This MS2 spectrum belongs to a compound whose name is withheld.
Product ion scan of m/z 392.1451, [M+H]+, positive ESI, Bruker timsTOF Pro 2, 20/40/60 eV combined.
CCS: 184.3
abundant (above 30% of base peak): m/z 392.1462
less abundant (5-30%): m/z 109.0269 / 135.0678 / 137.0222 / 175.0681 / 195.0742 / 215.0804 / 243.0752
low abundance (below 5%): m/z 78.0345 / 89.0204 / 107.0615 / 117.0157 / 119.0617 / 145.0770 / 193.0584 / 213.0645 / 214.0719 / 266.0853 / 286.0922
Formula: C17H16F3N7O
Give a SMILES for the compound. FC(F)(F)C1(c2nc(-c3nnc(C4CC4)[nH]3)no2)CCN(c2ccccn2)C1
